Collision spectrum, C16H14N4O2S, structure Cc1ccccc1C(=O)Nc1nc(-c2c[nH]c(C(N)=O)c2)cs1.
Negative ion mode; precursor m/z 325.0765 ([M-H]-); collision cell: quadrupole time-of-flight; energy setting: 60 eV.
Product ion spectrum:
89.015:15[C5HN2-] 91.030:7[C5H3N2-] 122.008:9 141.046:6 157.029:15 159.057:100 161.004:8 161.989:7 162.013:22[C7H4N3S-] 162.996:6 187.992:15[C8H2N3OS-] 190.007:6[C8H4N3OS-]
CCS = 183.5
